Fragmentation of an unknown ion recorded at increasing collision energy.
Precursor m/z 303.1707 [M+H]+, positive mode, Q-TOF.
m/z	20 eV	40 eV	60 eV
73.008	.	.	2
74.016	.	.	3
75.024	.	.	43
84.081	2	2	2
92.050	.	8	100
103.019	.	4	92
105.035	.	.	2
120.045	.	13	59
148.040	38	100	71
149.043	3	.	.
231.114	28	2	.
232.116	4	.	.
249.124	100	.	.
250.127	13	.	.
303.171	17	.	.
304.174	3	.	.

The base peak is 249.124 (C13H17N2O3+) when the collision energy is low and 92.050 (C6H6N+) when it is high.
Question: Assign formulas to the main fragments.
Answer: 249.124 C13H17N2O3+, 231.114 C13H15N2O2+, 148.040 C8H6NO2+, 120.045 C7H6NO+, 103.019 C7H3O+, 92.050 C6H6N+, 75.024 C6H3+
Question: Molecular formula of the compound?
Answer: C17H22N2O3
Question: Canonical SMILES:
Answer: NC(=O)c1cccc(C(=O)N2CCCC(OCC3CC3)C2)c1
